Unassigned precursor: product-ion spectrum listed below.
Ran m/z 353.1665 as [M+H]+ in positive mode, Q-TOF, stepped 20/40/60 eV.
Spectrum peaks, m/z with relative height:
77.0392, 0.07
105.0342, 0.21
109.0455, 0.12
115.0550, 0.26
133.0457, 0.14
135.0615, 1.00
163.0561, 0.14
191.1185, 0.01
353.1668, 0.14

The [M+H]+ assignment implies a neutral mass of 353.1665 - 1.0073 = 352.1592 Da.
10 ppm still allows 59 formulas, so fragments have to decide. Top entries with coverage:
C21H21FN2O2 +1.5 ppm, 100%
C18H22F2N2O3 -1.8 ppm, 100%
C19H26FO3P -3.2 ppm, 99%
C20H26ClFO2 -3.7 ppm, 99%
C14H18F2N8O +5.8 ppm, 100%
C21H21FN2O2 or C18H22F2N2O3? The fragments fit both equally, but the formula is C21H21FN2O2 (+1.5 ppm, RDBE 12).
Here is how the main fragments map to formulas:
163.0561 C10H8FO+, loss of C11H14N2O
135.0615 C9H8F+, loss of C12H14N2O2
133.0457 C9H6F+, loss of C12H16N2O2
109.0455 C7H6F+, loss of C14H16N2O2; fluorobenzyl
Annotated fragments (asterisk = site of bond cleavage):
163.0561 *C(=O)C1(c2ccc(F)cc2)CC1
135.0615 *C1(c2ccc(F)cc2)CC1
133.0457 *C1(c2ccc(F)cc2)CC1
Conclusion: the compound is O=C(c1ccccc1)N1CCN(C(=O)C2(c3ccc(F)cc3)CC2)CC1, formula C21H21FN2O2.
